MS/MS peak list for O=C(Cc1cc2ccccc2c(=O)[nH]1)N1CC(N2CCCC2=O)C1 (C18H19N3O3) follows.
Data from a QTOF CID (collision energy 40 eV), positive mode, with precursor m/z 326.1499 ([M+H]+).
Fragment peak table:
**S (> 30 %)** 124.076 [C7H10NO+]	142.088	158.061 [C10H8NO+]
**M (5–30 %)** 96.081 [C6H10N+]	98.060 [C5H8NO+]	112.076 [C6H10NO+]	131.050	141.103 [C7H13N2O+]	167.083 [C8H11N2O2+]	186.056 [C11H8NO2+]
**W (≤ 5 %)** 86.061 [C4H8NO+]	94.066 [C6H8N+]	130.066 [C9H8N+]	196.077
